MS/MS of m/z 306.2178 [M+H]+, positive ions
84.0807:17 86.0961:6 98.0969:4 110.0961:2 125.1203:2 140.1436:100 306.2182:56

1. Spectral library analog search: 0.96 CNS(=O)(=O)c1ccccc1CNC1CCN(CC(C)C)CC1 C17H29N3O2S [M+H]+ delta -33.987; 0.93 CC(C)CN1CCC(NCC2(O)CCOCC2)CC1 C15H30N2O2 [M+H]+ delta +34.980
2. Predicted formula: C17H27N3O2
3. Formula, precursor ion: C17H28N3O2+
4. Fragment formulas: 140.1436 C9H18N+, 98.0969 C6H12N+, 86.0961 C5H12N+, 84.0807 C5H10N+
5. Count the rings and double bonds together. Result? 6
6. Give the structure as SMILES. CC(C)CN1CCC(Nc2cccc(NC(=O)CO)c2)CC1
7. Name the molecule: 2-hydroxy-N-(3-{[1-(2-methylpropyl)piperidin-4-yl]amino}phenyl)acetamide
8. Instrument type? Bruker timsTOF Pro 2
9. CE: stepped 20/40/60 eV
10. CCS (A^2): 172.8
